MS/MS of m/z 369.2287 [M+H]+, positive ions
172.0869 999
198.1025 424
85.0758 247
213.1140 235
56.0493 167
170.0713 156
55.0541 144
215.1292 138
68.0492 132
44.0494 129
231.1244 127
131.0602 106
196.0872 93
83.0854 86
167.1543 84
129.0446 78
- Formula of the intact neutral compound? C21H28N4O2
- Main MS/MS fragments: 213.1140 C12H13N4+; 198.1025 C12H12N3+; 172.0869 C10H10N3+; 85.0758 C4H9N2+; 56.0493 C3H6N+
- Predicted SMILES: CCOC(=O)c1nc(N2CCN(C3CCCCC3)CC2)c2ccccc2n1
- Substance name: ethyl 4-(4-cyclohexylpiperazin-1-yl)quinazoline-2-carboxylate
- Instrument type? Orbitrap ID-X
- CE: 60% (normalized)
